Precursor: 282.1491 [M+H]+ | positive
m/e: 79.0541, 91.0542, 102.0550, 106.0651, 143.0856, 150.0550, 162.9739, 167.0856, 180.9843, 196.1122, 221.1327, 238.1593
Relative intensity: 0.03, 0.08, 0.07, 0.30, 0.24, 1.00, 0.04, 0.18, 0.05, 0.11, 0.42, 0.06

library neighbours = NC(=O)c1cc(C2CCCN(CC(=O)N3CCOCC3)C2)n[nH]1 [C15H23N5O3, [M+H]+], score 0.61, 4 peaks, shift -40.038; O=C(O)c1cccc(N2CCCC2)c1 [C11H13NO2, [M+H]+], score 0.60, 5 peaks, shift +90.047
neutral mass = 281.1416
candidate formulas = C10H21ClFN5O (-0.2 ppm), C18H19NO2 (+0.9 ppm), C8H17F2N7O2 (+2.3 ppm), C13H22F3NS (-2.4 ppm), C10H23N3O4S (+3.2 ppm); 10 CHNOPSFCl formulas within 5 ppm
formula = C18H19NO2
groups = carbamate; benzene ring
smiles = CC(C)C1NC(=O)OC1(c1ccccc1)c1ccccc1
instrument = Orbitrap ID-X
collision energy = NCE 20%
